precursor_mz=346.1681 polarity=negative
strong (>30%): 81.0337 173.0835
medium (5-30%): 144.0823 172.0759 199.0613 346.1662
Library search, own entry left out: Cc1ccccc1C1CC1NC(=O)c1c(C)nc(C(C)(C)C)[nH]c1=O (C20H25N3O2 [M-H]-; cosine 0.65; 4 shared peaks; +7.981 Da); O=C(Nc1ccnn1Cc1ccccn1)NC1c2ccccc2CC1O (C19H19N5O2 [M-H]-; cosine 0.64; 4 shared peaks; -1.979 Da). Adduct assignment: [M-H]-. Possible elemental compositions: C9H24ClF2N9O (-1.9 ppm), C20H21N5O (+2.2 ppm), C12H25F4N5S (-3.8 ppm), C20H26FNOS (+10.0 ppm); 40 CHNOPSFCl formulas within 10 ppm. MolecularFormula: C20H21N5O. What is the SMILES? O=C(NCc1ccc(C2CC2)cc1)Nc1cnn(Cc2ccccn2)c1. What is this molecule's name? 1-[(4-cyclopropylphenyl)methyl]-3-{1-[(pyridin-2-yl)methyl]-1H-pyrazol-4-yl}urea. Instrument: Bruker timsTOF Pro 2. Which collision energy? 20 eV. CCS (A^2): 200.7.
